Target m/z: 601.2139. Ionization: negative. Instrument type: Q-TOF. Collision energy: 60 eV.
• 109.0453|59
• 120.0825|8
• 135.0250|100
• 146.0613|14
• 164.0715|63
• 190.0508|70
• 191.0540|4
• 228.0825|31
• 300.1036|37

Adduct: [2M-H]-
Formula: C17H16FNO3
Rdbe: 10
Smiles: O=C(O)CCc1ccc(NC(=O)Cc2cccc(F)c2)cc1
